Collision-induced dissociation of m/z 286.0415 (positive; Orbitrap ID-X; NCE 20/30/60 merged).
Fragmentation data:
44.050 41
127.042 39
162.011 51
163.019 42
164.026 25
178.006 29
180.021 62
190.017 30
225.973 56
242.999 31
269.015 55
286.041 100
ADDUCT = [M+H]+
FORMULA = C11H12ClN3O2S
SMILES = NCCNS(=O)(=O)c1ccc(Cl)c2ccncc12
